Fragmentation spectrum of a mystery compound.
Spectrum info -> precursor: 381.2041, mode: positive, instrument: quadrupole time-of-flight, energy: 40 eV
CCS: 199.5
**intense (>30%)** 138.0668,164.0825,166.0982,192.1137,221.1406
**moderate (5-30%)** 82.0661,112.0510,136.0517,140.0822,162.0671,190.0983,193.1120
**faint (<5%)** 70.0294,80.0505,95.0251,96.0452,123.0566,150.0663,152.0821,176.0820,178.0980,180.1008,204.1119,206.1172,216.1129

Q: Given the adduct [M+H]+, what is the neutral mass? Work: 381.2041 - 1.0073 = 380.1968 Da.
Elemental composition C20H24N6O2 (+2.0 ppm, RDBE 12), picked from 62 formulas within 10 ppm.
Annotated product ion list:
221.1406 C11H17N4O+, loss of C9H8N2O
192.1137 C10H14N3O+, loss of C10H11N3O
166.0982 C8H12N3O+, loss of C12H13N3O
164.0825 C8H10N3O+, loss of C12H15N3O
138.0668 C6H8N3O+, loss of C14H17N3O
ID: CCOc1ccnc(N2CCN(Cc3nc4ccccc4c(=O)n3C)CC2)n1  FORMULA: C20H24N6O2
Isomeric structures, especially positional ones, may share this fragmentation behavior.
